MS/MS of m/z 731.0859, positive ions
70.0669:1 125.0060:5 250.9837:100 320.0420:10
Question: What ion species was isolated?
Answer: [2M+H]+
Question: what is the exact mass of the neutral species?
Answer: 365.0392
Question: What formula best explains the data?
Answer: C16H15NO5S2
Question: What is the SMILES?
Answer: O=C(O)C1CCCN1C(=O)c1ccc(S(=O)(=O)c2ccccc2)s1
Question: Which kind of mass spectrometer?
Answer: Bruker timsTOF Pro 2
Question: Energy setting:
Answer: 60 eV
Question: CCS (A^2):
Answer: 253.2
